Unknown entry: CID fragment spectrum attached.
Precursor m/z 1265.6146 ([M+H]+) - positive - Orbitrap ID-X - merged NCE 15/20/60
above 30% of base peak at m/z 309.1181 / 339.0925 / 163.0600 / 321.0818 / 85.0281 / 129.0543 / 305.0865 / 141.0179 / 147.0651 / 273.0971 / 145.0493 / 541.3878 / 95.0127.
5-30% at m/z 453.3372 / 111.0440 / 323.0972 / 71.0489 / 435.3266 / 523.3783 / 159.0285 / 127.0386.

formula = C60H96O28
smiles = C12CC(C)(C)C(OC(C)=O)C(OC(=O)C(C)C)C1(CO)C(O)C(O)C1(C)C2=CCC2C3(C)CCC(OC4OC(C)C(OC5OC(C(=O)O)C(O)C(OC6OC(CO)C(O)C(O)C6OC6OC(CO)C(O)C(O)C6O)C5O)C(O)C4O)C(C)(C)C3CCC21C
